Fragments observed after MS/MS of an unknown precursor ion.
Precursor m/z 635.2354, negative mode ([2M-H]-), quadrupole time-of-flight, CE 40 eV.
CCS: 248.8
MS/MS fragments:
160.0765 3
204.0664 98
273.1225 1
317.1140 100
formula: C16H18N2O5
smiles: O=C(O)C1COCCN1C(=O)c1cccc(N2CCCC2=O)c1
